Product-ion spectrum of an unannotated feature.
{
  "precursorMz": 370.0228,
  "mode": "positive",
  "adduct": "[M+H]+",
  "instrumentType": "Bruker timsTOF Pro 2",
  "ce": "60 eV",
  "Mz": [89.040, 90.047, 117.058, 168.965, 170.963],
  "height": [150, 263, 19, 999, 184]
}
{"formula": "C14H16BrN3O2S", "smiles": "O=c1[nH]nc(SCc2ccccc2Br)n1CC1CCCO1"}
